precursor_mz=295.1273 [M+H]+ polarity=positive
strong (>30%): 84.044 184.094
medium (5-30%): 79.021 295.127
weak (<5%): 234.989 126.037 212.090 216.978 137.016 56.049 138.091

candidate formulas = C9H18F4N2O4 (-0.8 ppm), C12H17F3N2O3 (+3.0 ppm), C10H19F5N2S (+3.8 ppm), C17H20ClFO (+4.6 ppm); 14 CHNOPSFCl formulas within 5 ppm
formula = C12H17F3N2O3
smiles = CC1(C)CN(C(=O)C2CCC(=O)N2)CC(C(F)(F)F)O1
instrument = Orbitrap ID-X
collision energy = NCE 30
